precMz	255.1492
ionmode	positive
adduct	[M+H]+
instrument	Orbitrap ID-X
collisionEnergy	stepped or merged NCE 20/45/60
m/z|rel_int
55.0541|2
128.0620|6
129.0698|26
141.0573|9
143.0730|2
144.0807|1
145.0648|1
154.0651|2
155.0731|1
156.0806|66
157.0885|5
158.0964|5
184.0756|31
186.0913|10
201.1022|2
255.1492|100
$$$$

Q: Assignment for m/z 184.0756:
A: C12H10NO+
Q: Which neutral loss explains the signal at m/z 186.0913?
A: C4H7N
Q: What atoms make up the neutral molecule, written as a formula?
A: C16H18N2O
Q: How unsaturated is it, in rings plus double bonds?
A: 9
Q: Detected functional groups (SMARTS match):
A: amide, benzene ring, pyridine
Q: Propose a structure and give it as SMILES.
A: Cc1ccc2nc(C)c(C(=O)NCC3CC3)cc2c1
